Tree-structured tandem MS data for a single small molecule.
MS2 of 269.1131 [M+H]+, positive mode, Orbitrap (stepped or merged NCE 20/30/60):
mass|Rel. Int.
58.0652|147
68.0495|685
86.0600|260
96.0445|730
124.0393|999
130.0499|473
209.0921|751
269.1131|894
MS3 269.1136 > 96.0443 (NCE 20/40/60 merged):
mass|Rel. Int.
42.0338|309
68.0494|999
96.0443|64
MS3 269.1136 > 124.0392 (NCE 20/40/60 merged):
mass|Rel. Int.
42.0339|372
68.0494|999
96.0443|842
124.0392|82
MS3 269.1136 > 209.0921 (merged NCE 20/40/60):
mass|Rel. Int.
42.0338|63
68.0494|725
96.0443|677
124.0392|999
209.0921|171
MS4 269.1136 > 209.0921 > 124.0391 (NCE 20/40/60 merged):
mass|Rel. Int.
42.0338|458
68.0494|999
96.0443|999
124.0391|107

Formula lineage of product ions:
C12H17N2O5+ -(C7H11NO4)-> C5H6NO+
C12H17N2O5+ -(C6H11NO3)-> C6H6NO2+
C12H17N2O5+ -(C2H4O2)-> C10H13N2O3+ -(C4H7NO)-> C6H6NO2+
Question: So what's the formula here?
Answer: C12H16N2O5
Question: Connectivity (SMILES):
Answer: Cc1nc(C)c(C(=O)N2CCOCC2CC(=O)O)o1
